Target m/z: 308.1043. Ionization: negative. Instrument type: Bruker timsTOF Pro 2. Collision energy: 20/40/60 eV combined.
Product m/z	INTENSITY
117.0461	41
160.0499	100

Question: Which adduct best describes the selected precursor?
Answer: [M-H]-
Question: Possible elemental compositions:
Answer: C17H15N3O3 (+0.8 ppm), C12H18F3N3OS (-2.2 ppm), C17H18ClF2N (+6.4 ppm); 39 CHNOPSFCl formulas within 10 ppm
Question: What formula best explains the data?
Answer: C17H15N3O3
Question: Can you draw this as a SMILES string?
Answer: O=C(NCC(C(=O)O)c1ccccc1)c1cnn2ccccc12
